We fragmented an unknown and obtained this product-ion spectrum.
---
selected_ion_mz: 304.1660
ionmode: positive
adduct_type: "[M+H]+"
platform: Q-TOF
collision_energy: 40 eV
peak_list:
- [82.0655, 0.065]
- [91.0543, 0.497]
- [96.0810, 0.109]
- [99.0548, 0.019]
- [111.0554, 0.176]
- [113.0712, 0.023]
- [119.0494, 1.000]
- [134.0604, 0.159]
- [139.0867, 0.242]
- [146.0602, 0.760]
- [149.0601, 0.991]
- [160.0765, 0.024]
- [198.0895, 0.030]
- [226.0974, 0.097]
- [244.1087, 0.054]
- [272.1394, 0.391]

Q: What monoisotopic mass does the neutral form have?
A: 303.1583
Q: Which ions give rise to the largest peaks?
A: 272.1394 C15H18N3O2+, 149.0601 C9H9O2+, 146.0602 C9H8NO+, 119.0494 C8H7O+, 91.0543 C7H7+
Q: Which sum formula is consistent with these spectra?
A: C16H21N3O3
Q: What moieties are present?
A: amide, methoxy, urea, benzene ring, piperidine
Q: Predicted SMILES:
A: COCc1ccccc1C(=O)N1CCC2C(C1)NC(=O)N2C
Q: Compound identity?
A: (3aR,7aS)-5-[2-(methoxymethyl)benzoyl]-1-methyl-octahydro-1H-imidazo[4,5-c]pyridin-2-one
